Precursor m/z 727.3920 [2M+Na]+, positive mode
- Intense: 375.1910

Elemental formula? C19H24N6O. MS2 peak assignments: 375.1910 C19H24N6NaO+. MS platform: Bruker timsTOF Pro 2. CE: 20/40/60 eV combined. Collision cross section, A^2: 286.4.
